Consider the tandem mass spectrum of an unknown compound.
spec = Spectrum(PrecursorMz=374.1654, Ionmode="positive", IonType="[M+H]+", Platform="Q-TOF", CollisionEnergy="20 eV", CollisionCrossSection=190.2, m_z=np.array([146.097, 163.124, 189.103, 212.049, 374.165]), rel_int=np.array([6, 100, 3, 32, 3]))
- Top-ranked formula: C18H23N5O2S
- Tentative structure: CN1CCN(C(=O)Nc2nnc(C3CCOCC3)s2)Cc2ccccc21
